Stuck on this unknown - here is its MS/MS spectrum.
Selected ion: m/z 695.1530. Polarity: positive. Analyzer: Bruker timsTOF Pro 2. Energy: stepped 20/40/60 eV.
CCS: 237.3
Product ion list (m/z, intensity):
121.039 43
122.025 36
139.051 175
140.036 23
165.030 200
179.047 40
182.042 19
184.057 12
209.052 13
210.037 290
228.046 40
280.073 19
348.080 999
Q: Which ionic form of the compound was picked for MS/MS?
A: [2M+H]+
Q: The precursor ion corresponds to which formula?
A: C32H23F4N6O8+
Q: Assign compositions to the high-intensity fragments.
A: 139.051 C6H7N2O2+; 121.039 C6H5N2O+
Q: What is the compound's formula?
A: C16H11F2N3O4
Q: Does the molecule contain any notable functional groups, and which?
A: amide; benzene ring; pyridine
Q: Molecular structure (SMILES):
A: O=C(Nc1cc(-c2ccc(OC(F)F)cc2)no1)c1cc[nH]c(=O)c1
Q: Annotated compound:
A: N-{3-[4-(difluoromethoxy)phenyl]-1,2-oxazol-5-yl}-2-oxo-1,2-dihydropyridine-4-carboxamide
